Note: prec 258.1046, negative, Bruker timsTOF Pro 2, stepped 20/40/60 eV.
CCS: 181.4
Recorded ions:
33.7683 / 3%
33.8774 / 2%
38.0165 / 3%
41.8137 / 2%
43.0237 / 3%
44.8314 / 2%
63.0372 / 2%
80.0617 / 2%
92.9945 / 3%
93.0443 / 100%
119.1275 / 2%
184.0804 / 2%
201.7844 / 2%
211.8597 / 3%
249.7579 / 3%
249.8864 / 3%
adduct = [M-H]-
neutral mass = 259.1121
formula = C14H14FN3O
smiles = CC(NC(=O)Nc1cccnc1)c1cccc(F)c1
